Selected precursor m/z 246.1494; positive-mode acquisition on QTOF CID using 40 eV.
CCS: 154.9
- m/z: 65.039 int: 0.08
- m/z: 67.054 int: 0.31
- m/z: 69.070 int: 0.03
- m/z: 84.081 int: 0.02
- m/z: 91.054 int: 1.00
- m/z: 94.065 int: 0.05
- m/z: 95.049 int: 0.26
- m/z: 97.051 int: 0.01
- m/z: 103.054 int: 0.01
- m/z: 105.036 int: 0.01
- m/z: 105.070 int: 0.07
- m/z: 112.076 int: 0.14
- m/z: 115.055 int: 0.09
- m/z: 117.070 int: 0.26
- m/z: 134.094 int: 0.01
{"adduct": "[M+H-H2O]+", "formula": "C15H21NO3", "diagnostic_ions": "91.054 = benzyl/tropylium", "name": "3-hydroxy-N-[(2S)-1-hydroxy-3-phenylpropan-2-yl]-3-methylcyclobutane-1-carboxamide", "smiles": "C(CO)(Cc1ccccc1)NC(=O)C1CC(C)(O)C1"}
